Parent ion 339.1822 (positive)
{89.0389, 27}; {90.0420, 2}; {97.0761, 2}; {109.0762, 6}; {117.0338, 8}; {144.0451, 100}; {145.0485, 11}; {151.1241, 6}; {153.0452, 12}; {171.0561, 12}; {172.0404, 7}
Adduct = [M+H]+
Candidate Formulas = C19H22N4O2 (+1.9 ppm), C14H23ClN8 (+4.4 ppm), C16H23F5N2 (-9.5 ppm); 39 CHNOPSFCl formulas within 10 ppm
Formula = C19H22N4O2
Groups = amide; benzene ring; pyridine; pyrazole
Smiles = Cc1cc(C)n(CC(C)CNC(=O)c2cc3ccccc3c(=O)[nH]2)n1
Name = N-[3-(3,5-dimethyl-1H-pyrazol-1-yl)-2-methylpropyl]-1-oxo-1,2-dihydroisoquinoline-3-carboxamide
Instrument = Bruker timsTOF Pro 2
Collision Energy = 60 eV
Ccs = 184.6
